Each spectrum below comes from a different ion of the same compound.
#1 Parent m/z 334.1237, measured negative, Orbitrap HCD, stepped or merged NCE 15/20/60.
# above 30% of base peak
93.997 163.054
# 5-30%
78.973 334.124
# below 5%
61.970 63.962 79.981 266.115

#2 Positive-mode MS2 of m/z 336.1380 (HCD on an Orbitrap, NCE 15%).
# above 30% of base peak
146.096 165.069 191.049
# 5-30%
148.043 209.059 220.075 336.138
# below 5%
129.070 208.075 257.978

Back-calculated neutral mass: 335.1310 from 334.1237 as [M-H]-, 335.1307 from 336.1380 as [M+H]+.
{"formula": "C16H21N3O3S", "fragments": "from the [M+H]+ precursor, 220.075 C7H14N3O3S+, 191.049 C6H11N2O3S+, 165.069 C5H13N2O2S+, 148.043 C5H10NO2S+, 146.096 C10H12N+", "smiles": "NS(=O)(=O)CC1CCCN1C(=O)NC1C2Cc3ccccc3C21"}
